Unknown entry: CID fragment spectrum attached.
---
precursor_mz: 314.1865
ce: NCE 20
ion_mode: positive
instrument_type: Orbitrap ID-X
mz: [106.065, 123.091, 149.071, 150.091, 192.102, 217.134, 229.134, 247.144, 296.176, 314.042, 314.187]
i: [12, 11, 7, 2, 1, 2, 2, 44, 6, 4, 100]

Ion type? [M+H]+. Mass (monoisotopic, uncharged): 313.1790. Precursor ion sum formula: C18H24N3O2+. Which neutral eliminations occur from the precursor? H2O (water) to 296.176. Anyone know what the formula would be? C18H23N3O2. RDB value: 9. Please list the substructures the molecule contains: amide, pyridine. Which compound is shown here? EiM08-39196. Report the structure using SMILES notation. O=C(CC1(n2cccc2)CCOCC1)NCCc1ccccn1.
